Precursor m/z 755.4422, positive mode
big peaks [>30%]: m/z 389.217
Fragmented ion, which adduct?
[2M+Na]+
Neutral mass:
366.2267
Candidate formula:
C18H30N4O4
What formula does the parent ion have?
C36H60N8NaO8+
Which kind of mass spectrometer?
Bruker timsTOF Pro 2
CE:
20 eV
Collision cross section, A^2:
274.1
